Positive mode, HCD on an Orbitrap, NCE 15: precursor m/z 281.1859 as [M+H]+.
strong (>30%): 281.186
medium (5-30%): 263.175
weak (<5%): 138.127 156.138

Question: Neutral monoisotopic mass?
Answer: 280.1787
Question: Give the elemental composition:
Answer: C15H24N2O3
Question: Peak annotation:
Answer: 263.175 C15H23N2O2+
Question: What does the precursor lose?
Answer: H2O (water) to 263.175
Question: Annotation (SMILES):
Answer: CC(C)(O)C1CCN(Cc2noc3c2COCC3)CC1
